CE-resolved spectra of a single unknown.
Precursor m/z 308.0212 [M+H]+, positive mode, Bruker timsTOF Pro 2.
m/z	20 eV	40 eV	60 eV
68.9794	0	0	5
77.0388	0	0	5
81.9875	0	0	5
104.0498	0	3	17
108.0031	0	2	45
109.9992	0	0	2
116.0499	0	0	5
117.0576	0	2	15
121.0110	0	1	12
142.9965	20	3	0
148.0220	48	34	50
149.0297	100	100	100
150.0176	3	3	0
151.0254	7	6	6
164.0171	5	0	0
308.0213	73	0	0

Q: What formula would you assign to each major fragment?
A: 149.0297 C8H7NS+, 148.0220 C8H6NS+, 142.9965 C6H4FOS+, 108.0031 C6H4S+
Q: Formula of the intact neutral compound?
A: C14H10FNO2S2
Q: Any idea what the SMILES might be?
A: O=S(=O)(Cc1nc2ccccc2s1)c1ccc(F)cc1
Q: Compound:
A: 2-[(4-fluorobenzenesulfonyl)methyl]-1,3-benzothiazole
